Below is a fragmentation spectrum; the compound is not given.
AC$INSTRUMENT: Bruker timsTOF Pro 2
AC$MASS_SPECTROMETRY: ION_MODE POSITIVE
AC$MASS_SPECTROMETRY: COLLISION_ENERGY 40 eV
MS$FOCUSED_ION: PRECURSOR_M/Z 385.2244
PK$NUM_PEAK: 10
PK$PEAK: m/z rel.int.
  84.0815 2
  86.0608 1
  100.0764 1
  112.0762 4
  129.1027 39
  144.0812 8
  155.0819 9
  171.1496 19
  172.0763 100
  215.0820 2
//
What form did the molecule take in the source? [M+H]+
Give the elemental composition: C21H28N4O3
Molecular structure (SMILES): O=c1c(CNC(=O)N2CC(N3CCOCC3)CC2C)cc2ccccc2n1C
